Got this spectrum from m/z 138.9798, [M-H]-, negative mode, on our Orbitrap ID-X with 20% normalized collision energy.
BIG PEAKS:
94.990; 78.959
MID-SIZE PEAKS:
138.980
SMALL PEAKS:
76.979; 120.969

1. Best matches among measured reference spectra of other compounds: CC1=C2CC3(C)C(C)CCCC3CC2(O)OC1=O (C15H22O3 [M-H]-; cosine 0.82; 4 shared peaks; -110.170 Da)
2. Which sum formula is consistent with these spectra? C2H5O5P
3. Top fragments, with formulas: 94.990 CH4O3P-; 78.959 O3P-; 76.979 CH2O2P-
4. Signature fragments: 78.959 = metaphosphate
5. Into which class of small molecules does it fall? Organic phosphonic acids and derivatives / Organic phosphonic acids
6. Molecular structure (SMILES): O=C(O)CP(=O)(O)O
7. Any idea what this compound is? Phosphonoacetic acid
